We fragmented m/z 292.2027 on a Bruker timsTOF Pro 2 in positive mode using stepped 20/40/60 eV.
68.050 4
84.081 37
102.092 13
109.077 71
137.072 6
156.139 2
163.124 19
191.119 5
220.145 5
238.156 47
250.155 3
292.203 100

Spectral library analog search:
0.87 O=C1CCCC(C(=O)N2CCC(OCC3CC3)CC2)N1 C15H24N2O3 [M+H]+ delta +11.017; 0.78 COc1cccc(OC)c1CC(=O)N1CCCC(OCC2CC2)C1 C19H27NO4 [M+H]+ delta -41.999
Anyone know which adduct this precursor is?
[M+H]+
From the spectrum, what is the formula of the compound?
C16H25N3O2
Major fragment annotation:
238.156 C12H20N3O2+; 137.072 C7H9N2O+; 109.077 C6H9N2+; 102.092 C5H12NO+; 84.081 C5H10N+
Translate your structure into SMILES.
Cc1n[nH]c(C)c1CC(=O)N1CCCC(OCC2CC2)C1
